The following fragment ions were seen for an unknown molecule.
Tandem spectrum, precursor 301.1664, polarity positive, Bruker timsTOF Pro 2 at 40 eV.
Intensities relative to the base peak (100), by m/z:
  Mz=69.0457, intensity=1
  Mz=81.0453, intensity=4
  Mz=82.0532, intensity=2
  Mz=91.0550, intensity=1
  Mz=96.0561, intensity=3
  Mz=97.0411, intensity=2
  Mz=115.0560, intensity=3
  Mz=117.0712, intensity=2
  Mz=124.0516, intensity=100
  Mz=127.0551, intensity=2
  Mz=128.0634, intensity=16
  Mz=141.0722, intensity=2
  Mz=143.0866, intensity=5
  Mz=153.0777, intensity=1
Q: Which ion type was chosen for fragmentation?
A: [M+H]+
Q: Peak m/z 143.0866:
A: C11H11+
Q: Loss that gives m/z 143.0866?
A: C5H10N4O2
Q: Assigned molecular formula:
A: C16H20N4O2
Q: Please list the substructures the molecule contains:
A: urea, benzene ring, pyrazole
Q: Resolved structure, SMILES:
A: Cn1cc(NC(=O)NCC2CCOC2c2ccccc2)cn1
